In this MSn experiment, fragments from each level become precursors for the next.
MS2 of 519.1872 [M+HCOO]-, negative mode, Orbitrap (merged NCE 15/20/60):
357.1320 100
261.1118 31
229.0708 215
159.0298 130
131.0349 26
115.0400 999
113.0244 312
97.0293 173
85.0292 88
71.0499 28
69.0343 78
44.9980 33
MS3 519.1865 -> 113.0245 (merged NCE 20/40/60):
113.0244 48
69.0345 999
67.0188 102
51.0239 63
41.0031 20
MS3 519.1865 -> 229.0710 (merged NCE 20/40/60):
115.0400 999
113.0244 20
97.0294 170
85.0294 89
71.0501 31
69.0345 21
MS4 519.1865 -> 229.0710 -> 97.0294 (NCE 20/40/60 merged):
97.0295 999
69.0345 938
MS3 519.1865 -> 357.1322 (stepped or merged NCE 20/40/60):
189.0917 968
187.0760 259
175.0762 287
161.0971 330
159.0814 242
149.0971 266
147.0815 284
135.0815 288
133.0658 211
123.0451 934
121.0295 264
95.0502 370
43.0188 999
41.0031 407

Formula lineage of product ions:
C26H31O11- -(C21H26O8)-> C5H5O3-
C26H31O11- -(C16H18O5)-> C10H13O6- -(C5H8O4)-> C5H5O2-
C26H31O11- -(C6H10O5)-> C20H21O6-
formula: C25H30O9
np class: Terpenoids > Sesquiterpenoids
smiles: C(O)C=C(COC(=O)C(C)=CCO)C(=O)OC1CC(=C)C2CC(=O)C(C)C2C2OC(=O)C(=C)C12
